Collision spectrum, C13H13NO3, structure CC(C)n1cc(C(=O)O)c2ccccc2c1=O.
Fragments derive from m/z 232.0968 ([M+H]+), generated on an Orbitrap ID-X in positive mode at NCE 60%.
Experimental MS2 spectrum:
mz = [89.038, 116.049, 128.049, 144.044, 146.060, 162.055, 172.039, 190.050]
h = [61, 65, 69, 53, 24, 32, 100, 30]
